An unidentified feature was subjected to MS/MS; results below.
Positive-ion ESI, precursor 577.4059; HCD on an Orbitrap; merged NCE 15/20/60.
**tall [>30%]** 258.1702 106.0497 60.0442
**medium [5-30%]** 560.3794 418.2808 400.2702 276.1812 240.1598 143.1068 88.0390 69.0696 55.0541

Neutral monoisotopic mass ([M+NH4]+): 577.4059 - 18.0338 = 559.3721 Da
Accurate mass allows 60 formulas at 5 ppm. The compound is C29H53NO9 (+0.1 ppm, 4 rings plus double bonds).
My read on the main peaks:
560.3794 C29H54NO9+, loss of ammonia from the adduct (H3N)
418.2808 C21H40NO7+, loss of C8H17NO2
400.2702 C21H38NO6+, loss of C8H19NO3
258.1702 C13H24NO4+, loss of C16H33NO5
106.0497 C3H8NO3+, loss of C26H49NO6
69.0696 C5H9+, loss of C24H48N2O9
60.0442 C2H6NO+, loss of C27H51NO8
Structural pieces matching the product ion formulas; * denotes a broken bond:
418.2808 *OC(CCC(C)C)CC(=O)OC(CCCCC(C)C)CC(=O)NC(CO)C(=O)O
400.2702 *C(CCC(C)C)CC(=O)OC(CCCCC(C)C)CC(=O)NC(CO)C(=O)O
258.1702 *C(CCCCC(C)C)CC(=O)NC(CO)C(=O)O
106.0497 *NC(CO)C(=O)O
Which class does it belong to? Carboxylic acids and derivatives / Amino acids, peptides, and analogues
Output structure CC(C)CCCCC(CC(=O)NC(CO)C(=O)O)OC(=O)CC(CCC(C)C)OC(=O)CC(O)CCC(C)C, formula C29H53NO9.
WARNING: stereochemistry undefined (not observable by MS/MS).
